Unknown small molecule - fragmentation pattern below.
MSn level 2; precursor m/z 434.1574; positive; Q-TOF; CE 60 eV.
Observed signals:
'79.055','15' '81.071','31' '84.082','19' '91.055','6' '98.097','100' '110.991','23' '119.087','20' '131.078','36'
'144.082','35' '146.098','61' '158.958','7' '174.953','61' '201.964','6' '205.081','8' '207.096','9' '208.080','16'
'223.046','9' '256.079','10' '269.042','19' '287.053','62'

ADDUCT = [M+H]+
FORMULA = C21H27N3O3S2
SMILES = Cc1cccc2c1CN(S(=O)(=O)c1ccsc1C(=O)NCC1CCCCN1)CC2
